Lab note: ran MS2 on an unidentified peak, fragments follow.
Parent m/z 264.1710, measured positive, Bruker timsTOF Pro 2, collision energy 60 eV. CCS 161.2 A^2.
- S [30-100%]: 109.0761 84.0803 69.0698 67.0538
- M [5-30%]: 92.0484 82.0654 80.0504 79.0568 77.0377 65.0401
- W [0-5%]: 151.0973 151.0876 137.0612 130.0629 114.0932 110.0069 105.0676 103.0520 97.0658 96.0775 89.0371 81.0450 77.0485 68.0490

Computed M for [M+H]+: 264.1710 - 1.0073 = 263.1637
Neutral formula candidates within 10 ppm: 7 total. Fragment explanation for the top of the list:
C7H21N9S -1.3 ppm, 90%
C14H21N3O2 +1.3 ppm, 95%
C11H22FN3O3 -3.0 ppm, 73%
C7H18FN9O +7.2 ppm, 92%
Chosen: C14H21N3O2. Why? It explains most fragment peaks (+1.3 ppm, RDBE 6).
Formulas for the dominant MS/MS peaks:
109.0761 C6H9N2+, loss of C8H13NO2
92.0484 C6H6N+, loss of C8H16N2O2
84.0803 C5H10N+, loss of C9H12N2O2
82.0654 C5H8N+, loss of C9H14N2O2
80.0504 C5H6N+, loss of C9H16N2O2
77.0377 C6H5+, loss of C8H17N3O2
69.0698 C5H9+, loss of C9H13N3O2
67.0538 C5H7+, loss of C9H15N3O2
65.0401 C5H5+, loss of C9H17N3O2
Substructure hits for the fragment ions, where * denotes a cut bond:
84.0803 *NC1(*)CCCC1
82.0654 *NC1(*)CCCC1
80.0504 *NC1(*)CCCC1
69.0698 *C1CCCC1
Identified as Cc1nc(C2(NC(=O)C3CCCC3)CCCC2)no1 (molecular formula C14H21N3O2).
